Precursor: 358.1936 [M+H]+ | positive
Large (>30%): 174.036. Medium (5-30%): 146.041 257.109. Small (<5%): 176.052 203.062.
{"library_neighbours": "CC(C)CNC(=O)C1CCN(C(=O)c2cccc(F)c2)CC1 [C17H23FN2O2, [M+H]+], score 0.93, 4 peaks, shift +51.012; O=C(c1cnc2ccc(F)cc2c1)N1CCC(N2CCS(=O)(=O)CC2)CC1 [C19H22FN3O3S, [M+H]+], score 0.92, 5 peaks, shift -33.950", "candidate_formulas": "C20H24FN3O2 (+3.0 ppm), C14H26F3N3O4 (-3.4 ppm), C23H23N3O (+6.2 ppm), C15H24F5N3O (+6.6 ppm), C14H29F2N3O3S (-9.6 ppm); 46 CHNOPSFCl formulas within 10 ppm", "formula": "C20H24FN3O2", "name": "6-fluoro-3-[4-(2-methylmorpholin-4-yl)piperidine-1-carbonyl]quinoline", "smiles": "CC1CN(C2CCN(C(=O)c3cnc4ccc(F)cc4c3)CC2)CCO1", "instrument": "Bruker timsTOF Pro 2", "collision_energy": "40 eV", "ccs": "185.1"}
